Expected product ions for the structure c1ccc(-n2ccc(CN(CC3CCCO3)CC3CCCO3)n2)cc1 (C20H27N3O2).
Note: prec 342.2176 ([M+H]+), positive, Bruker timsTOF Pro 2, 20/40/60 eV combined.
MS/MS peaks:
77.0386 52
103.0544 33
116.0498 65
117.0576 117
130.0656 162
157.0768 999
184.1339 38
342.2183 581
CCS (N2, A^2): 184.3
